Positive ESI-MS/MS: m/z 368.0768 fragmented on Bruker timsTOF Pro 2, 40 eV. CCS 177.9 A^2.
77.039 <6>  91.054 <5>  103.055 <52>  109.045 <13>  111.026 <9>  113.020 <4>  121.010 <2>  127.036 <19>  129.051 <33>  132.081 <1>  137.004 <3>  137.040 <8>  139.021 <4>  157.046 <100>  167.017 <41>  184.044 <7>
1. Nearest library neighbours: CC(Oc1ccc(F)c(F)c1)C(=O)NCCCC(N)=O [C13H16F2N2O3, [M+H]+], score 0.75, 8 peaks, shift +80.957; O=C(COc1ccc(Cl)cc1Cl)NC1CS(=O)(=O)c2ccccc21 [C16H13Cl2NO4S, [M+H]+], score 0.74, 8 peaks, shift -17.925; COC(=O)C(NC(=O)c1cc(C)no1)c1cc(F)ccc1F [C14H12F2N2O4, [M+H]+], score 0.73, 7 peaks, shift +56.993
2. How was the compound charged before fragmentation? [M+H]+
3. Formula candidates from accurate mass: C17H15F2NO4S (+1.5 ppm), C14H23Cl2N3S2 (-4.1 ppm), C8H14F5N7S2 (+6.3 ppm), C10H20F2NO7PS (+7.9 ppm); 134 CHNOPSFCl formulas within 10 ppm
4. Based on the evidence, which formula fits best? C17H15F2NO4S
5. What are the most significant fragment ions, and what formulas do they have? 157.046 C8H7F2O+, 129.051 C7H7F2+, 127.036 C7H5F2+, 109.045 C7H6F+, 103.055 C8H7+
6. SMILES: CC(Oc1ccc(F)c(F)c1)C(=O)NC1CS(=O)(=O)c2ccccc21
